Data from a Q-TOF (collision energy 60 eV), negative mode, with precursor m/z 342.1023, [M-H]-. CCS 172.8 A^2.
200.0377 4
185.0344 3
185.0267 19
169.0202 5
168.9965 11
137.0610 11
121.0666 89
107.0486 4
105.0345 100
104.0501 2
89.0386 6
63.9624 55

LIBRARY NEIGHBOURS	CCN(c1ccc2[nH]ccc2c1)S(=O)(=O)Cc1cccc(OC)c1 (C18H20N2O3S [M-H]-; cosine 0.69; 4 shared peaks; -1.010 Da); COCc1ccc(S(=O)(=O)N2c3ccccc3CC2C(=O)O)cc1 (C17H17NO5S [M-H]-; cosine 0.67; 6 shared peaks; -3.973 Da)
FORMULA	C15H21NO6S
SMILES	COCc1cccc(S(=O)(=O)N2CCCC2(COC)C(=O)O)c1
